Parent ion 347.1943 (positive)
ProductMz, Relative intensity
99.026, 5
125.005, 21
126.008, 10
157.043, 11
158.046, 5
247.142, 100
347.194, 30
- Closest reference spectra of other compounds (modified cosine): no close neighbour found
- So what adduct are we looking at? [M+Na]+
- what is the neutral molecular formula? C17H28N2O4
- Annotated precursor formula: C17H28N2NaO4+
- Formula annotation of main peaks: 247.142 C12H20N2NaO2+, 126.008 C7H3NaO+
- Neutral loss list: C5H8O2 (a Boc group, as isobutene + CO2) to 247.142
- Annotated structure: CC(C)(C)OC(=O)N1CCCC(C(=O)N2CC3COCC3C2)C1
- Which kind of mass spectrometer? Orbitrap ID-X
- CE: stepped or merged NCE 20/30/60
